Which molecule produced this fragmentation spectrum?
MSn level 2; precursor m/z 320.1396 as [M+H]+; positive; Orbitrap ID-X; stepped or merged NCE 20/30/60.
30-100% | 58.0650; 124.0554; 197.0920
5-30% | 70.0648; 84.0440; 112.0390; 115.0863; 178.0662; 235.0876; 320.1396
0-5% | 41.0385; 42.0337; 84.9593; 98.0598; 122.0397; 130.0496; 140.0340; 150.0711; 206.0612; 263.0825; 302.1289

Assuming [M+H]+, what neutral mass results? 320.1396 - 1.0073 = 319.1323 Da.
23 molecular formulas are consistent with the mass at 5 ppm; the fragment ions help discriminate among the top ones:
C10H19FN7O2P +0.4 ppm, 78%
C16H18FN3O3 -2.8 ppm, 100%
C11H21N5O4S +2.8 ppm, 76%
C8H20ClF2N7O2 -3.7 ppm, 77%
C9H18FN9OS -5.0 ppm, 90%
Since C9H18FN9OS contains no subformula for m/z 178.0662, and C16H18FN3O3 yields C10H9FNO+, the latter is preferred.
Preferred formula C16H18FN3O3 -- -2.8 ppm, RDBE 9, strongest fragment support.
Reading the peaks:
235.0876 C12H12FN2O2+, loss of C4H7NO
197.0920 C9H13N2O3+, loss of C7H6FN
178.0662 C10H9FNO+, loss of C6H10N2O2
124.0554 C7H7FN+, loss of C9H12N2O3
112.0390 C5H6NO2+, loss of C11H13FN2O
70.0648 C4H8N+, loss of C12H11FN2O3; pyrrolinium (proline/pyrrolidine immonium)
58.0650 C3H8N+, loss of C13H11FN2O3
Putative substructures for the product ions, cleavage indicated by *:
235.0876 *CNC(=O)C1CC(=O)N(c2ccc(F)cc2)C1
197.0920 *C(=O)CC(*)C(=O)NCC(=O)N1CCC1
178.0662 *C1CC(=O)N(c2ccc(F)cc2)C1
124.0554 *CN(*)c1ccc(F)cc1
The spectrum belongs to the C16H18FN3O3 compound O=C(NCC(=O)N1CCC1)C1CC(=O)N(c2ccc(F)cc2)C1.
